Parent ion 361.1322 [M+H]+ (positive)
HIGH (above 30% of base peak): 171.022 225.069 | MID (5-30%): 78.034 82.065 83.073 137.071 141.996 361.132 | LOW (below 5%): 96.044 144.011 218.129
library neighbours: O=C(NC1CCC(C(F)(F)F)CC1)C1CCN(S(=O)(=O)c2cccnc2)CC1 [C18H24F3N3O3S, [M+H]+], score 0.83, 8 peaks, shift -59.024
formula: C17H20N4O3S
smiles: O=S(=O)(c1cccnc1)N1CCC(COc2ccc(C3CC3)nn2)C1
instrument: Orbitrap ID-X
collision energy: NCE 30%
